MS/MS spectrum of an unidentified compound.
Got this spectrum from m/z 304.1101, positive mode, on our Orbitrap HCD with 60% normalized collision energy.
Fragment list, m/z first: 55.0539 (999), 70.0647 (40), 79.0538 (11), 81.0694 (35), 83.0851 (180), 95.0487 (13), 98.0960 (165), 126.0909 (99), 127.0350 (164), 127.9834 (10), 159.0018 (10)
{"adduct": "[M+H]+", "formula": "C17H18ClNO2", "groups": "carbamate; benzene ring; aryl chloride", "smiles": "O=C(Oc1ccc2ccccc2c1Cl)N1CCCCCC1", "name": "1-chloro-2-naphthyl 1-azepanecarboxylate"}
